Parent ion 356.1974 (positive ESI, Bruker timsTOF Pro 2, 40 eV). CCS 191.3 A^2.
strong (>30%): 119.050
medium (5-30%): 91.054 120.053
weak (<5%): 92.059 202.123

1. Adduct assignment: [M+H]+
2. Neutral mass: 355.1896
3. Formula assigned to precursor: C20H26N3O3+
4. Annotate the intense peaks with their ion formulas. 119.050 C8H7O+; 91.054 C7H7+
5. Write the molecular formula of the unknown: C20H25N3O3
6. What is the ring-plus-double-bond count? 10
7. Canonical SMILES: Cc1cccc(C(=O)N2CCCCC2c2nnc(C3CCOCC3)o2)c1
